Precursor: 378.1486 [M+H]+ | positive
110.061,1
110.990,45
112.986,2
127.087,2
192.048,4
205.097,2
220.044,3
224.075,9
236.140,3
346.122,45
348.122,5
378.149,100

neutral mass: 377.1409
formula: C18H23N3O4S
fragments: 346.122 C17H20N3O3S+, 224.075 C11H14NO2S+, 192.048 C10H10NOS+, 110.990 C5H3OS+
rdbe: 9
groups: amide, methoxy, piperidine, thiophene
smiles: COC1(c2nc(C3CCOCC3)no2)CCN(C(=O)c2ccsc2)CC1
instrument: Bruker timsTOF Pro 2
collision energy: 20 eV
ccs: 178.1
